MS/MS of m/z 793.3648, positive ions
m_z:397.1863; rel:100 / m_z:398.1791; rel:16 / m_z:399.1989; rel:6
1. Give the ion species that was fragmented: [2M+H]+
2. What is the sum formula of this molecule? C19H23F3N4O2
3. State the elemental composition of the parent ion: C38H47F6N8O4+
4. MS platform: Bruker timsTOF Pro 2
5. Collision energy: 20 eV
